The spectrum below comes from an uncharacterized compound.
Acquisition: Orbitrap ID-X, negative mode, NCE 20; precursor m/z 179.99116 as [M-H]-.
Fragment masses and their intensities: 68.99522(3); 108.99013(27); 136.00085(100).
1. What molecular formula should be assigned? C5H2F3NO3
2. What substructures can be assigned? carboxylic acid; trifluoromethyl
3. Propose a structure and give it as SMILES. O=C(O)c1ocnc1C(F)(F)F
